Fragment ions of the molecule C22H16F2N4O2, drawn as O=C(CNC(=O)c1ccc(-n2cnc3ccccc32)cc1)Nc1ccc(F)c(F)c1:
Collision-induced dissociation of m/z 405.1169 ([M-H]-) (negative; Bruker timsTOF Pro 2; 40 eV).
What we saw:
**LARGE** 276.079,232.088,193.077,128.032
**MEDIUM** 248.084,231.082,211.033,183.037,117.046
**SMALL** 250.100
Collision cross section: 204.1
